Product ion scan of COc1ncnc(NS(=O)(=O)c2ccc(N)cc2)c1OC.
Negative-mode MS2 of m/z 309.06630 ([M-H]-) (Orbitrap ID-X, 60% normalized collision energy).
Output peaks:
41.99808 8
63.96202 12
66.00936 3
92.05017 8
96.95958 2
132.05649 5
156.01218 100
196.01856 3
197.00250 2
251.02415 4
